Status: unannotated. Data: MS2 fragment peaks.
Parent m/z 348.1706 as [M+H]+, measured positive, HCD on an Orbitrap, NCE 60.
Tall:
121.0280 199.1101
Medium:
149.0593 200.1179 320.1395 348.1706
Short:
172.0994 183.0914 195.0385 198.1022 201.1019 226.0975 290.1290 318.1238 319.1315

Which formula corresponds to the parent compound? C21H21N3O2
Candidate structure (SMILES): CCOc1ccc(C(=O)Nc2cccc(-c3cnc4n3CCC4)c2)cc1
